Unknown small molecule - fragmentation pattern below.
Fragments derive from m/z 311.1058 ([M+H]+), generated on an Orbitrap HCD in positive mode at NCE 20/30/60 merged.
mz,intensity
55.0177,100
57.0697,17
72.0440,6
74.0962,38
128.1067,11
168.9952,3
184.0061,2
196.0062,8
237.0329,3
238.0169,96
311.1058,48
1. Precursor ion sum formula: C14H19N2O4S+
2. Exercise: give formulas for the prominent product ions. 238.0169 C10H8NO4S+, 196.0062 C8H6NO3S+, 128.1067 C7H14NO+, 74.0962 C4H12N+, 72.0440 C3H6NO+, 57.0697 C4H9+, 55.0177 C3H3O+
3. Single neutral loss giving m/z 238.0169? C4H11N
4. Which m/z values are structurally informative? 57.0697 = butyl cation
5. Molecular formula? C14H18N2O4S
6. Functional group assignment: amide; lactam; sulfonamide; benzene ring
7. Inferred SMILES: CC(C)CNC(=O)CCN1C(=O)c2ccccc2S1(=O)=O
